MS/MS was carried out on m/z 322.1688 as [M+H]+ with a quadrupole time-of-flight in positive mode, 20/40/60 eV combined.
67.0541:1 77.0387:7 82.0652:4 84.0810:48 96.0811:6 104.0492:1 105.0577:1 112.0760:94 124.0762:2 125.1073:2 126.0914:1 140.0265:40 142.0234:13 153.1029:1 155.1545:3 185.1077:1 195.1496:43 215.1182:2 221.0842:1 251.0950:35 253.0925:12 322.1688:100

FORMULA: C17H24ClN3O
NEUTRAL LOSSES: C4H9N (pyrrolidine) to 251.0950
SMILES: C1(CN2CCCC2)CCCN1C(=O)CNc1ccccc1Cl
